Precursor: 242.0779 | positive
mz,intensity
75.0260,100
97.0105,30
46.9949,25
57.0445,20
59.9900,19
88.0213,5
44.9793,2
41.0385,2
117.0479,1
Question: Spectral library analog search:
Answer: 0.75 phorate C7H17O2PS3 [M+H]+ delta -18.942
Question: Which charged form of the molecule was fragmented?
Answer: [M+H]+
Question: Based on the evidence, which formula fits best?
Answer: C10H15N3S2
Question: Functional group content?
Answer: tertiary amine; thioether; thiophene
Question: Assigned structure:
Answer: c1ccsc1CN1CN=C(SCC)NC1
Question: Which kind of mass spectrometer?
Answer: Orbitrap ID-X
Question: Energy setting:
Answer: NCE 60%
